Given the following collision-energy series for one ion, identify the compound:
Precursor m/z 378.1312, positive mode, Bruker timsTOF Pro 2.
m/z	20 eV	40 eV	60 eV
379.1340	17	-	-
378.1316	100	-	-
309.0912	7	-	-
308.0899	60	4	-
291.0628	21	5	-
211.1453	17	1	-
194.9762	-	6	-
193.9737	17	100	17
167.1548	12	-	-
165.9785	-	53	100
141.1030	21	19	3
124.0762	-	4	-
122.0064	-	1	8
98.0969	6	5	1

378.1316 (C18H24N3O2S2+) dominates at low energy and 165.9785 (C7H4NS2+) at high energy.
Adduct: [M+H]+
Fragments: 308.0899 C14H18N3OS2+; 291.0628 C14H15N2OS2+; 211.1453 C11H19N2O2+; 193.9737 C8H4NOS2+; 167.1548 C10H19N2+; 165.9785 C7H4NS2+; 141.1030 C7H13N2O+
Formula: C18H23N3O2S2
Smiles: CCCC(=O)NCC1CCCN(C(=O)c2cnc(-c3ccsc3)s2)C1
